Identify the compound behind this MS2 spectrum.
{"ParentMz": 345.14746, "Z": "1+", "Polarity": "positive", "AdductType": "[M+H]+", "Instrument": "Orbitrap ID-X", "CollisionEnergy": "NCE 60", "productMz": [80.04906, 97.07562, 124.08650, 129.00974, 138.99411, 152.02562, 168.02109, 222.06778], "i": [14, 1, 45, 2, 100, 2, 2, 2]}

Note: [M+H]+ assumed; M = 345.14746 - 1.0073 = 344.1402 Da.
Elemental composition C18H21ClN4O (-0.6 ppm, RDBE 10), picked from 33 formulas within 5 ppm.
Fragment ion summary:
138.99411 C7H4ClO+, loss of C11H18N4
124.08650 C6H10N3+, loss of C12H12ClNO
80.04906 C5H6N+, loss of C13H16ClN3O
Annotation: Cc1cc(N(C)C2CCN(C(=O)c3cccc(Cl)c3)CC2)ncn1, C18H21ClN4O
